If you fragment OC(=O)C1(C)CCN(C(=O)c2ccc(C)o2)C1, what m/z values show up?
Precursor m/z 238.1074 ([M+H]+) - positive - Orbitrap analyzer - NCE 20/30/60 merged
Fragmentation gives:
dominant (above 30% of base peak): 109.0283 [C6H5O2+]	192.1022 [C11H14NO2+]	238.1077 [C12H16NO4+] | intermediate (5-30%): 53.0384 [C4H5+]	84.0808 [C5H10N+] | minor (below 5%): 112.0758 [C6H10NO+]	220.0973 [C12H14NO3+]
